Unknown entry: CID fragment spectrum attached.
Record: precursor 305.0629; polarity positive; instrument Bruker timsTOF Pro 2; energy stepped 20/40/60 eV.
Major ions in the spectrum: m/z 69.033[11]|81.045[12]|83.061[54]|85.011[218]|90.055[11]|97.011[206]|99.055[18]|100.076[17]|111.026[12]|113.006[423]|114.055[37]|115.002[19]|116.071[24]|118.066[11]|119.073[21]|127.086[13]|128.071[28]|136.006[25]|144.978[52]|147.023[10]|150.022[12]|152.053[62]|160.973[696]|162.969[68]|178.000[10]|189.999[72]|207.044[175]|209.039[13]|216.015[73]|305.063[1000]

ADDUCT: [M+H]+
NEUTRAL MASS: 304.0551
FORMULA: C11H16N2O4S2
RDBE: 5
GROUPS: amide; methoxy; sulfonamide; thiophene
SMILES: COCC(=O)NC1CN(S(=O)(=O)c2ccc(C)s2)C1
NAME: 2-methoxy-N-{1-[(5-methylthiophen-2-yl)sulfonyl]azetidin-3-yl}acetamide
